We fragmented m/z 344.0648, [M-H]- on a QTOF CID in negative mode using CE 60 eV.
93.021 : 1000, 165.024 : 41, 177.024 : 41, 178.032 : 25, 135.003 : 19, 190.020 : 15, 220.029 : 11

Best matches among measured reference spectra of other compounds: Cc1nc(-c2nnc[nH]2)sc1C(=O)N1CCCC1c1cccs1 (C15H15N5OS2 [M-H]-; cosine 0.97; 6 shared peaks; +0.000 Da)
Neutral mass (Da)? 345.0718
Which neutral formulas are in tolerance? C22H13ClFN (+0.1 ppm), C15H15N5OS2 (+0.8 ppm), C12H11ClF3N7 (+1.2 ppm), C19H14ClF2NO (-3.3 ppm); 93 CHNOPSFCl formulas within 10 ppm
State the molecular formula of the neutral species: C15H15N5OS2
Peak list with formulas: 177.024 C7H5N4S-, 165.024 C6H5N4S-
What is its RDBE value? 11
Structure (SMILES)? C(=O)(c1sc(-c2nnc[nH]2)nc1C)N1CCCC1c1ccsc1
What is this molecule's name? 3-{4-methyl-5-[2-(thiophen-3-yl)pyrrolidine-1-carbonyl]-1,3-thiazol-2-yl}-4H-1,2,4-triazole
